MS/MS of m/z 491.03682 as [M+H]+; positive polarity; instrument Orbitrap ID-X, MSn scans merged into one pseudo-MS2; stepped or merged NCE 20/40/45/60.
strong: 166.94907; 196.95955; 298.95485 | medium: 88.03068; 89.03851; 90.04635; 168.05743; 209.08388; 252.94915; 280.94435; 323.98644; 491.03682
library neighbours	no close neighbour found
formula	C22H20BrClN2O4
smiles	COc1cc(Br)cc2cc(C(=O)N3CCN(c4ccc(C)c(Cl)c4)CC3)c(=O)oc12
